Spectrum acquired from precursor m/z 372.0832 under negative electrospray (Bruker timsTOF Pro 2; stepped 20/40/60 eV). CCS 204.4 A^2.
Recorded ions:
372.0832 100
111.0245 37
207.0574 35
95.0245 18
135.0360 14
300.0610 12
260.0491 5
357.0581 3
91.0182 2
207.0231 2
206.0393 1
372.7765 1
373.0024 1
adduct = [M-H]-
neutral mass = 373.0896
candidate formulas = C16H21FNO4PS (-2.2 ppm), C18H16FN3O3S (+2.2 ppm), C29H11N (+3.6 ppm), C13H17ClFN7OS (+4.5 ppm); 129 CHNOPSFCl formulas within 10 ppm
formula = C18H16FN3O3S
fragments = 300.0610 C15H11FN3OS-; 260.0491 C12H10N3O2S-
groups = amide, methoxy, benzene ring, aryl fluoride
smiles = COc1ccc(-c2nsc(NC(=O)C(C)Oc3ccc(F)cc3)n2)cc1
name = 2-(4-fluorophenoxy)-N-[3-(4-methoxyphenyl)-1,2,4-thiadiazol-5-yl]propanamide
